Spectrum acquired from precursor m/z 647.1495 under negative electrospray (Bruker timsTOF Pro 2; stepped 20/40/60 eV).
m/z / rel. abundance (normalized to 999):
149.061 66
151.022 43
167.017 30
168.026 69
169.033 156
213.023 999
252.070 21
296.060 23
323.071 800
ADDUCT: [2M-H]-
FORMULA: C14H16N2O5S
FRAGMENTS: 323.071 C14H15N2O5S-; 213.023 C9H9O4S-; 169.033 C8H9O2S-; 151.022 C8H7OS-; 149.061 C9H9O2-
SMILES: c1cc(S(=O)(=O)Nc2cnoc2CC)cc(C(=O)O)c1CC
